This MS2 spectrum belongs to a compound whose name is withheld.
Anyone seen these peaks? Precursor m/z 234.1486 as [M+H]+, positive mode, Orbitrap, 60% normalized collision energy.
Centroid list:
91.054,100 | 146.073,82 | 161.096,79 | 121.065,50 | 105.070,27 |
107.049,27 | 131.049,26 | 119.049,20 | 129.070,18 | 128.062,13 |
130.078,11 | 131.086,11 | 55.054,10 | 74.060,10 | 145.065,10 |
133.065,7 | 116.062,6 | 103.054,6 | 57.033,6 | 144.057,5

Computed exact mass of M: 233.1416
Precursor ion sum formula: C14H20NO2+
Give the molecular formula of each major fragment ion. 161.096 C11H13O+, 146.073 C10H10O+, 131.049 C9H7O+, 121.065 C8H9O+, 119.049 C8H7O+, 107.049 C7H7O+, 105.070 C8H9+, 91.054 C7H7+
Formula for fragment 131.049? C9H7O+
The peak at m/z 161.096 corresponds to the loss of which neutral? C3H7NO
List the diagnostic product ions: 91.054 = benzyl/tropylium
Molecular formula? C14H19NO2
From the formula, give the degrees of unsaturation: 6
Ontology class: Tetralins
Moieties: amide, methoxy, benzene ring
Molecule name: 8-M-PDOT
Any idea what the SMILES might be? CCC(=O)NC1CCc2cccc(OC)c2C1
